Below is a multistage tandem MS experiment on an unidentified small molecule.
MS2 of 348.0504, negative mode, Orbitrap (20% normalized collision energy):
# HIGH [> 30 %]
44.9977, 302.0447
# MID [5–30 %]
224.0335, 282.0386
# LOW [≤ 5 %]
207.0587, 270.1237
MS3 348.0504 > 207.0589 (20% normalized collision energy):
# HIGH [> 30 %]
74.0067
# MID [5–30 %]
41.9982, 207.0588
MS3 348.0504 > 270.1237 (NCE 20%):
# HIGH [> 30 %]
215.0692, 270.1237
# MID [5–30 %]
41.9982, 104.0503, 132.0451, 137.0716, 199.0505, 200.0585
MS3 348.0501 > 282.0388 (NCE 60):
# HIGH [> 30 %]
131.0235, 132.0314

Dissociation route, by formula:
C11H12ClFN5O5- -(CH3FO2)-> C10H9ClN5O3-
1. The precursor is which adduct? [M+HCOO]-
2. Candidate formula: C10H11ClFN5O3
3. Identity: Clofarabine
4. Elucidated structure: Nc1nc(Cl)nc2c1ncn2C1OC(CO)C(O)C1F
